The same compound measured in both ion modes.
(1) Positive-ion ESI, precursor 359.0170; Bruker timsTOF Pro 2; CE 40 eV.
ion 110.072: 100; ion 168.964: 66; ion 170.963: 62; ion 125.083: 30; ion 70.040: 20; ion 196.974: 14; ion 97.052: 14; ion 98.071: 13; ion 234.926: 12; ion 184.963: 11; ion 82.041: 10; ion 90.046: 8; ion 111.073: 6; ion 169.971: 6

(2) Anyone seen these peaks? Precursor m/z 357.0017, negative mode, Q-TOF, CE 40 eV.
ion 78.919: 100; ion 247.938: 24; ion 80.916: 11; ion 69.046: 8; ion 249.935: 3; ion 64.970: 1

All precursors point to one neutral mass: 358.0097 from 359.0170 as [M+H]+; 358.0090 from 357.0017 as [M-H]-.
What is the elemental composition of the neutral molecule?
C12H15BrN4O2S
Which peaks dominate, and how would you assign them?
from the [M+H]+ precursor, 168.964 C7H6Br+; 125.083 C5H9N4+; 110.072 C5H8N3+; 97.052 C3H5N4+; 70.040 C2H4N3+
Structure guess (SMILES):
CCn1cnnc1CNS(=O)(=O)c1ccc(C)cc1Br
